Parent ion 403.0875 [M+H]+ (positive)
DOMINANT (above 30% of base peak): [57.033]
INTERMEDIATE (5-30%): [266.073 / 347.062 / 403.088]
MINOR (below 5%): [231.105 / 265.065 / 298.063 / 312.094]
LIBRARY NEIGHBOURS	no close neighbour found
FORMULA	C20H19ClN2O3S
SMILES	CCC(=O)c1cc(-c2ccc(Cl)cc2)n(-c2ccc(S(N)(=O)=O)cc2)c1C
INSTRUMENT	Orbitrap ID-X
COLLISION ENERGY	stepped or merged NCE 20/30/60
